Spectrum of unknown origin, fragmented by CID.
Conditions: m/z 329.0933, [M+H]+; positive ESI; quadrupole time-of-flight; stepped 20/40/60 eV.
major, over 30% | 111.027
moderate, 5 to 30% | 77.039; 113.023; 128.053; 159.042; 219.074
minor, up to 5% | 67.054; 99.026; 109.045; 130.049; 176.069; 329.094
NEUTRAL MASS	328.0857
FORMULA	C15H15F3N2OS
GROUPS	urea, benzene ring, thiophene, trifluoromethyl
SMILES	O=C(NCCc1cccs1)NCc1ccc(C(F)(F)F)cc1
NAME	3-[2-(thiophen-2-yl)ethyl]-1-{[4-(trifluoromethyl)phenyl]methyl}urea
